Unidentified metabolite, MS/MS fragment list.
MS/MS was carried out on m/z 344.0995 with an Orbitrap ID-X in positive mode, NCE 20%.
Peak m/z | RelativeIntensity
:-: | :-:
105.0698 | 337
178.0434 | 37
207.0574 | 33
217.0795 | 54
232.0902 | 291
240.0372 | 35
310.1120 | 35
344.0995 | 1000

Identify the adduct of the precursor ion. [M+H]+. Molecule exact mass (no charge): 343.0925. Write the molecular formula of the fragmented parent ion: C16H18N5S2+. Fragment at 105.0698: C8H9+. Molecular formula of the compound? C16H17N5S2. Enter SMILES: CSc1nnc(CSc2ncccn2)n1CCc1ccccc1.
